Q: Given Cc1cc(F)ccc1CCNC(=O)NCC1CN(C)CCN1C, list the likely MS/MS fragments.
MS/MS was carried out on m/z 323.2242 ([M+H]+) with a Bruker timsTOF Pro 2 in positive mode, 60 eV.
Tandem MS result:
(70.065, 44) (C4H8N+)
(72.081, 18) (C4H10N+)
(82.066, 58) (C5H8N+)
(84.081, 100) (C5H10N+)
(96.081, 16) (C6H10N+)
(97.077, 41) (C5H9N2+)
(112.100, 73) (C6H12N2+)
(113.071, 16) (C5H9N2O+)
(115.055, 26)
(127.124, 20) (C7H15N2+)
(137.076, 17) (C9H10F+)
(170.130, 18) (C8H16N3O+)
